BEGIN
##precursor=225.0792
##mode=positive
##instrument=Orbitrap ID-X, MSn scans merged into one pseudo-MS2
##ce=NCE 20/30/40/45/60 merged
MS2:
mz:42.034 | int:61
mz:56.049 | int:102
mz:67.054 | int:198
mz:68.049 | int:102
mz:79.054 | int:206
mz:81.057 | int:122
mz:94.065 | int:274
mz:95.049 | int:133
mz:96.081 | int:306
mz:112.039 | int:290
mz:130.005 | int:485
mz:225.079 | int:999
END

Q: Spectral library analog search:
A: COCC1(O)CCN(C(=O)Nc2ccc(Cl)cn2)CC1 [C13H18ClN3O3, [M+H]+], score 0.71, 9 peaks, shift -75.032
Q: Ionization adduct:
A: [M+H]+
Q: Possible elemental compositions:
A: C6H10F2N4O3 (-0.8 ppm), C11H13ClN2O (+1.3 ppm), C10H13N2O2P (+2.0 ppm), C7H14FN2O3P (-3.1 ppm), C9H9FN4O2 (+4.3 ppm); 7 CHNOPSFCl formulas within 5 ppm
Q: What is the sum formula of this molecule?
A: C11H13ClN2O
Q: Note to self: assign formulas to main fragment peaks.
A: 130.005 C5H5ClNO+, 96.081 C6H10N+, 94.065 C6H8N+, 79.054 C6H7+, 67.054 C5H7+
Q: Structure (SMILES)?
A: Clc1ccc(OCC2CC3CC3N2)cn1
Q: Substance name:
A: Ropanicant
